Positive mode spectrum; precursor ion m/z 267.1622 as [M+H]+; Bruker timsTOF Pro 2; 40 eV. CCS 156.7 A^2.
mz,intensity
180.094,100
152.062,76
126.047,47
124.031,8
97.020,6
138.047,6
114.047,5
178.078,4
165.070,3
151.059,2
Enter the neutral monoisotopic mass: 266.1543. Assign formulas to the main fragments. 180.094 C9H11FN3+, 178.078 C9H9FN3+, 152.062 C7H7FN3+, 138.047 C6H5FN3+, 126.047 C5H5FN3+, 124.031 C5H3FN3+, 114.047 C4H5FN3+, 97.020 C4H2FN2+. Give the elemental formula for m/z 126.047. C5H5FN3+. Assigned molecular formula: C13H19FN4O. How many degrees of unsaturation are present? 6. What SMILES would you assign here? Fc1cnc(N2CCCC2CN2CCOCC2)nc1. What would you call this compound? 4-{[1-(5-fluoropyrimidin-2-yl)pyrrolidin-2-yl]methyl}morpholine.
